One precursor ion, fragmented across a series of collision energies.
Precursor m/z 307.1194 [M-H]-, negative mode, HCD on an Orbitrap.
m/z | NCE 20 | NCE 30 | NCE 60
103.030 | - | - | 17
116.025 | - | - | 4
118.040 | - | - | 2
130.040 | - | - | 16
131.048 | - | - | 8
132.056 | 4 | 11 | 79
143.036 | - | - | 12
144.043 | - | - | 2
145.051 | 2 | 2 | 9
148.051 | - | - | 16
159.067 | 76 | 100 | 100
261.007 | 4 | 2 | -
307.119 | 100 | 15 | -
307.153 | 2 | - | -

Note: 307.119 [C17H15N4O2-] is the top peak at low CE, replaced by 159.067 [C8H7N4-] once the energy is high.
Formula	C17H16N4O2
Smiles	OC(CNc1ncnc2ncccc12)c1ccc2c(c1)CCO2
